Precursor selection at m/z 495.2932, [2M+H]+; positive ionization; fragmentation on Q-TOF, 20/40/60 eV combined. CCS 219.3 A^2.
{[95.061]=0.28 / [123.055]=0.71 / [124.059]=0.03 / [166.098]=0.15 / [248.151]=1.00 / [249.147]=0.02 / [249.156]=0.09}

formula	C12H17N5O
smiles	Cn1ncc(C(=O)N(C)Cc2cnn(C)c2)c1C
